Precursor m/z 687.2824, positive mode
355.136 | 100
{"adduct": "[2M+Na]+", "formula": "C14H19F3N4O2", "instrument": "Bruker timsTOF Pro 2", "collision_energy": "40 eV", "ccs": "250.6"}
